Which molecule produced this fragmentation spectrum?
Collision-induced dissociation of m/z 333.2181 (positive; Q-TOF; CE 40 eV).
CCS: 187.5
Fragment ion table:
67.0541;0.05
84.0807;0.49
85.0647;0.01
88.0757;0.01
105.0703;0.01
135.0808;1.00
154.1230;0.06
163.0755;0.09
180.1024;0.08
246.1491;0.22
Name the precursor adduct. [M+H]+
What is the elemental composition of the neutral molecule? C19H28N2O3
Compound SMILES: C1CCC(NC(=O)Cc2ccc(C)c(OC)c2)C1N1CCC(O)C1
State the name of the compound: N-[(1R,2S)-2-(3-hydroxypyrrolidin-1-yl)cyclopentyl]-2-(3-methoxy-4-methylphenyl)acetamide
